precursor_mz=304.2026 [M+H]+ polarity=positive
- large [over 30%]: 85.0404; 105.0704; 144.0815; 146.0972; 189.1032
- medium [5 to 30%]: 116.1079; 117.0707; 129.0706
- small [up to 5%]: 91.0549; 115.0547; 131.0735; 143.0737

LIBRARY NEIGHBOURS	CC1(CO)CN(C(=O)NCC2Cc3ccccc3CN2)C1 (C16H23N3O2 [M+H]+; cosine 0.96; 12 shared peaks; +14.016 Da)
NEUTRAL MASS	303.1947
FORMULA	C17H25N3O2
GROUPS	alcohol; secondary amine; urea; benzene ring
SMILES	CC(C)(O)C1CN(C(=O)NCC2Cc3ccccc3CN2)C1
NAME	3-(2-hydroxypropan-2-yl)-N-[(1,2,3,4-tetrahydroisoquinolin-3-yl)methyl]azetidine-1-carboxamide
INSTRUMENT	Bruker timsTOF Pro 2
COLLISION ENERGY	40 eV
CCS	178.3
